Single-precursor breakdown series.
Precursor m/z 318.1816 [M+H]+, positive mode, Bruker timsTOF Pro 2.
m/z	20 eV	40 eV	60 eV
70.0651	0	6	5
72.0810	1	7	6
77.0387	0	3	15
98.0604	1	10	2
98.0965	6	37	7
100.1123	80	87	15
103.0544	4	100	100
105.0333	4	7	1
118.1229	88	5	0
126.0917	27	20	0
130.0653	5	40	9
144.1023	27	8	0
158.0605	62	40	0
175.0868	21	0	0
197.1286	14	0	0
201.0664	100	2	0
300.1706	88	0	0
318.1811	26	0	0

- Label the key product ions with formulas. 300.1706 C17H22N3O2+, 201.0664 C11H9N2O2+, 175.0868 C10H11N2O+, 158.0605 C10H8NO+, 144.1023 C7H14NO2+, 130.0653 C9H8N+, 126.0917 C7H12NO+, 118.1229 C6H16NO+
- What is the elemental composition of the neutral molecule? C17H23N3O3
- What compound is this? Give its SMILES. CCN(CC(C)(C)O)C(=O)NCc1coc(-c2ccccc2)n1
